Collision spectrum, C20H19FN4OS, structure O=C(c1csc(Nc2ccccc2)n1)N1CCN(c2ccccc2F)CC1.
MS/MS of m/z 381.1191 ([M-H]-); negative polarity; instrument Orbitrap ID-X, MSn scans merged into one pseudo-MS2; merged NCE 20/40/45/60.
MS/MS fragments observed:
41.014 12
41.998 4
56.980 3
66.034 26
70.983 4
90.035 3
102.035 3
110.041 19
117.046 78
131.049 7
132.057 6
157.041 8
161.018 12
176.017 4
189.013 8
208.088 26
242.039 4
243.047 4
292.055 23
381.119 100
